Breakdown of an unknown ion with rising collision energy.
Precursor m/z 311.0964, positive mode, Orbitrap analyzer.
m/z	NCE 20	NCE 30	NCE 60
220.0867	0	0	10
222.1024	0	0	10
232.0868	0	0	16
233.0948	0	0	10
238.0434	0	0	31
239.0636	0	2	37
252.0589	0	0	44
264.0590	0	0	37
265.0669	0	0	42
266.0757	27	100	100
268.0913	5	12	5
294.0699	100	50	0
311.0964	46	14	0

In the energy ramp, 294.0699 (C16H12N3OS+) starts as the base peak and 266.0757 (C15H12N3S+) ends as it.
Q: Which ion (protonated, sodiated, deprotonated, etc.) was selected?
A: [M+H]+
Q: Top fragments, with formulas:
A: 294.0699 C16H12N3OS+; 268.0913 C15H14N3S+; 266.0757 C15H12N3S+; 265.0669 C15H11N3S+; 264.0590 C15H10N3S+; 252.0589 C14H10N3S+; 239.0636 C14H11N2S+; 238.0434 C13H8N3S+
Q: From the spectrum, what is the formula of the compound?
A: C16H14N4OS
Q: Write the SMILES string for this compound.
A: c1(C#N)c(SCC(N)=O)nc2c(c1-c1cccnc1)CCC2
